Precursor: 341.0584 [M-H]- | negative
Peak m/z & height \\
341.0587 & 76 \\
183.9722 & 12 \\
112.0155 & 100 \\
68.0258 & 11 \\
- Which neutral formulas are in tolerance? C14H16Cl2N4O2 (+1.9 ppm), C13H16ClN4O3P (+2.4 ppm), C7H18ClF2N4O5P (-4.3 ppm), C9H15F5N2O4S (-4.7 ppm), C10H11F5N6S (-8.6 ppm); 121 CHNOPSFCl formulas within 10 ppm
- Formula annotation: C14H16Cl2N4O2
- Please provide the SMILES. CC(C)C(O)CNC(=O)c1cnnn1-c1cccc(Cl)c1Cl
- MS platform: Bruker timsTOF Pro 2
- Which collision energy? 20 eV
- CCS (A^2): 177.2
